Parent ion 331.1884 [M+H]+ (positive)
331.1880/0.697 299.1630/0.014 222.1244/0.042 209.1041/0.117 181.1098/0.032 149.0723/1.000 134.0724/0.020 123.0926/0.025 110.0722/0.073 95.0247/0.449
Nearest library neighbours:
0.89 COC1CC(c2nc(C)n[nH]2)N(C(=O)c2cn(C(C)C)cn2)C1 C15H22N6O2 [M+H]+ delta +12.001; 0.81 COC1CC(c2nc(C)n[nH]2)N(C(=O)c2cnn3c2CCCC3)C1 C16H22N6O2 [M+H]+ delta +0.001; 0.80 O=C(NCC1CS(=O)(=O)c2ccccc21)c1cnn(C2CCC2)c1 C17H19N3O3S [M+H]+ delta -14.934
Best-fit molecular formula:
C16H22N6O2
Which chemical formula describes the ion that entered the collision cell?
C16H23N6O2+
Enter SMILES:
COC1CC(c2nc(C)n[nH]2)N(C(=O)c2cnn(C3CCC3)c2)C1
Instrument:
Bruker timsTOF Pro 2
CE:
stepped 20/40/60 eV
Collision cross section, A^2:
183.0
